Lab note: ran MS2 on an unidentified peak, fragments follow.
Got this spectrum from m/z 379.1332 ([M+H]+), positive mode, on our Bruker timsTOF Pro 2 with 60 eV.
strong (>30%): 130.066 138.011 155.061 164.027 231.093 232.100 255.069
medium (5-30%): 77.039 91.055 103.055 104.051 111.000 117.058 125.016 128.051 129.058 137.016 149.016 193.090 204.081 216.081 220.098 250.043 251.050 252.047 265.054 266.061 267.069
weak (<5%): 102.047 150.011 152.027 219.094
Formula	C21H19ClN4O
Name	1-{[3-(4-chlorophenyl)-1-phenyl-1H-pyrazol-4-yl]methyl}-1-methyl-3-(prop-2-yn-1-yl)urea
Smiles	c1ccccc1-n1cc(CN(C)C(=O)NCC#C)c(-c2ccc(Cl)cc2)n1
